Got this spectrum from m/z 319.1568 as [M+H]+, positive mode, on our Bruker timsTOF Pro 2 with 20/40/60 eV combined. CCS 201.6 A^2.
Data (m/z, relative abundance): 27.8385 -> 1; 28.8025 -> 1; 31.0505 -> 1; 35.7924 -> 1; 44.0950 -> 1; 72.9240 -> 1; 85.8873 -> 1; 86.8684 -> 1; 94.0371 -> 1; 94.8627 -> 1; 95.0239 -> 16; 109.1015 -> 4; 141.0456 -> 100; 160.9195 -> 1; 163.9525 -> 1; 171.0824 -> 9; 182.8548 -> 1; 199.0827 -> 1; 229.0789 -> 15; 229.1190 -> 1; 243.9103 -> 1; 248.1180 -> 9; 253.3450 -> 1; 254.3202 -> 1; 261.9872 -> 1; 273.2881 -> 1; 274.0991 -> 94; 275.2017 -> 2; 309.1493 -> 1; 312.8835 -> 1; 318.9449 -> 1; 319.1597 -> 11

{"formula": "C16H19FN4O2", "smiles": "CCNC(=O)c1ccc(C)c(NC(=O)c2cnn(CCF)c2)c1"}
